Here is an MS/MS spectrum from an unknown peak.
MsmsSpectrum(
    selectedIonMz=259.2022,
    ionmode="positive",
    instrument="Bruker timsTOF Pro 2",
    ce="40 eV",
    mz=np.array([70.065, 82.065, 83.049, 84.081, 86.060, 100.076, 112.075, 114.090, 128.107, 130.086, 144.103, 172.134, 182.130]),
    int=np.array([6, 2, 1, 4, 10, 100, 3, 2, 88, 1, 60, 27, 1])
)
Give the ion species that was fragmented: [M+H]+. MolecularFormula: C13H26N2O3. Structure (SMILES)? COC1CC(CO)N(CCCN2CCOCC2)C1.
